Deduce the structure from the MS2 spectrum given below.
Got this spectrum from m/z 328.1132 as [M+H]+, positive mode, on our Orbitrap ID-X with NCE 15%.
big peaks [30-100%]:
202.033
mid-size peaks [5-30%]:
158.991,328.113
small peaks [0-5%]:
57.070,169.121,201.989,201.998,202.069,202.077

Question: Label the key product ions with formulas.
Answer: 202.033 C8H9FNO2S+; 158.991 C6H4FO2S+
Question: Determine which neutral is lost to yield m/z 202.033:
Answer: C6H10N2O
Question: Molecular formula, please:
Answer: C14H18FN3O3S
Question: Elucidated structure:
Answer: CN(Cc1noc(C(C)(C)C)n1)S(=O)(=O)c1ccc(F)cc1
